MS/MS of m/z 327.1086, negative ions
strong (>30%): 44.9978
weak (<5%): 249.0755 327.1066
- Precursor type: [M+HCOO]-
- So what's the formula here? C14H18O6
- Product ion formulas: 44.9978 CHO2-
- SMILES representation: c1ccccc1C1OC(C(O)CC(=O)OC)C(O)C1O
- Compound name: methyl 3-(3,4-dihydroxy-5-phenyloxolan-2-yl)-3-hydroxypropanoate
- MS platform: Orbitrap ID-X
- Which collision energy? NCE 15%
